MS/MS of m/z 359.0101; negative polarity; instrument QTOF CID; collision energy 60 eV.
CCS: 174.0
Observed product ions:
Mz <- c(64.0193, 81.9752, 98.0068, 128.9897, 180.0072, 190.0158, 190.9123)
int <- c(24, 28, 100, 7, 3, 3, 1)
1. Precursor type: [M-H]-
2. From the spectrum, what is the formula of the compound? C14H14ClFN2O2S2
3. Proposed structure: N(C(c1ncc(C)s1)C1CC1)S(=O)(=O)c1ccc(F)c(Cl)c1
4. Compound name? 3-chloro-N-[cyclopropyl(5-methyl-1,3-thiazol-2-yl)methyl]-4-fluorobenzene-1-sulfonamide
